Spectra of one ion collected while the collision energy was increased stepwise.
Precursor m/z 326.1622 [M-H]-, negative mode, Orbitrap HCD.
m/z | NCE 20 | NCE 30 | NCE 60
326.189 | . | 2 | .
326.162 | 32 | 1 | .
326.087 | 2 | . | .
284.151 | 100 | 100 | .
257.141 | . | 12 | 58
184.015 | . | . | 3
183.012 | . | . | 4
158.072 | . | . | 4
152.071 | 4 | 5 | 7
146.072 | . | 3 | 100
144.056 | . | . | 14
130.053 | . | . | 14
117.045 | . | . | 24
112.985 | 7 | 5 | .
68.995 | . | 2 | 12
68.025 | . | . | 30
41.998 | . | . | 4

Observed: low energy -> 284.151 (C15H18N5O-) base peak; high energy -> 146.072 (C8H8N3-) base peak.
fragments	284.151 C15H18N5O-; 257.141 C14H17N4O-; 146.072 C8H8N3-; 144.056 C8H6N3-; 68.025 C2H2N3-
formula	C17H21N5O2
smiles	CC(=O)N1CCCCC1C(=O)NCc1cccc(-n2cncn2)c1
